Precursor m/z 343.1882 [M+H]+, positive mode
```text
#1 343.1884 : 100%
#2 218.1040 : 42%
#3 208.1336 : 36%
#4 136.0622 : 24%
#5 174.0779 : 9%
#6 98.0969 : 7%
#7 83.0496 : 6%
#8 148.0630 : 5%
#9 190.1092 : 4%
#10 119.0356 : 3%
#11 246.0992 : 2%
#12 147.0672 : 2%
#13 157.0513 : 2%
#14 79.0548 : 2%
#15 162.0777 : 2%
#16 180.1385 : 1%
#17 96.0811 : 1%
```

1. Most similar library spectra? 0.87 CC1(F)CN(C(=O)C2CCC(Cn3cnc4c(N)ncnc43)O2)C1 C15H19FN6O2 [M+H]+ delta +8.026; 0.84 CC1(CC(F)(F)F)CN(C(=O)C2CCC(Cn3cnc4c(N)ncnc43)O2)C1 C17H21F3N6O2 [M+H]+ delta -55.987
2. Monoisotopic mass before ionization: 342.1804
3. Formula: C17H22N6O2
4. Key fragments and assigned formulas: 218.1040 C10H12N5O+, 208.1336 C12H18NO2+, 174.0779 C8H8N5+, 136.0622 C5H6N5+, 98.0969 C6H12N+
5. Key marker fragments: 136.0622 = protonated adenine
6. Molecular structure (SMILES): Nc1ncnc2c1ncn2CC1CCC(C(=O)N(C2CC2)C2CC2)O1
7. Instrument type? Bruker timsTOF Pro 2
8. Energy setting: 20/40/60 eV combined
9. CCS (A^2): 183.7
